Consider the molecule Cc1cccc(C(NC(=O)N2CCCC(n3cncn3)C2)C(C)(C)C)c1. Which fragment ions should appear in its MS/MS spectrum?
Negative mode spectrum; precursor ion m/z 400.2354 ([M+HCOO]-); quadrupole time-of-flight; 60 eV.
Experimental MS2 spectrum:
68.0260 / 1.00 "C2H2N3-", 91.0559 / 0.09 "C7H7-", 124.0875 / 0.04 "C6H10N3-", 186.0898 / 0.07, 255.2332 / 0.04
Ion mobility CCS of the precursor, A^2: 199.8
